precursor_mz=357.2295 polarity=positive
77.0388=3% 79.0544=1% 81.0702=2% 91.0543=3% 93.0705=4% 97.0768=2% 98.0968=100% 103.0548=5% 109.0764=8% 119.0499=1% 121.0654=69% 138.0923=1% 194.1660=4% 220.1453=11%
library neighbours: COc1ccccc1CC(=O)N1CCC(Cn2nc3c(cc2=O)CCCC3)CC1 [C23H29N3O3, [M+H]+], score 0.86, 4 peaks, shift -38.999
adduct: [M+H]+
candidate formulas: C20H28N4O2 (+2.8 ppm), C17H32ClF3N2 (+4.5 ppm), C12H32N6O4S (+4.6 ppm); 34 CHNOPSFCl formulas within 10 ppm
formula: C20H28N4O2
fragments: 220.1453 C12H18N3O+, 121.0654 C8H9O+, 98.0968 C6H12N+
smiles: Cc1n[nH]c(C)c1C1CCCCCN1C(=O)NC1CCCc2occc21
instrument: Bruker timsTOF Pro 2
collision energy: 40 eV
ccs: 194.2
